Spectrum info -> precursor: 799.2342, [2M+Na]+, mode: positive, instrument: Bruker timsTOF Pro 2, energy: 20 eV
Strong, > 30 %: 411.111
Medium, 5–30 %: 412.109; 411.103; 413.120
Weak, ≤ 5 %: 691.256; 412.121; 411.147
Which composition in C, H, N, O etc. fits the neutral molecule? C18H20N4O4S. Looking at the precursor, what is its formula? C36H40N8NaO8S2+.
